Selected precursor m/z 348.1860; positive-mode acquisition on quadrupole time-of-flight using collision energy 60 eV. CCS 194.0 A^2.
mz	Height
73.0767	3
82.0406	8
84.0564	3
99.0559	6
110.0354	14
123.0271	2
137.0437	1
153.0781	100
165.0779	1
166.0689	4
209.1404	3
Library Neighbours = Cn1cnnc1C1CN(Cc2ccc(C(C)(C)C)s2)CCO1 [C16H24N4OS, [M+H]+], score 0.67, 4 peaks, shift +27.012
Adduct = [M+H]+
Candidate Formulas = C14H26FN5O2S (-1.2 ppm), C18H31Cl2NO (+1.3 ppm), C17H25N5OS (+2.1 ppm), C16H24F3N3O2 (-9.6 ppm); 35 CHNOPSFCl formulas within 10 ppm
Formula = C17H25N5OS
Fragments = 166.0689 C9H12NS+, 153.0781 C6H9N4O+, 110.0354 C4H4N3O+, 99.0559 C4H7N2O+, 82.0406 C3H4N3+
Smiles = CC(C)(C)n1cc(NC(=O)NCCN2CCc3sccc3C2)cn1
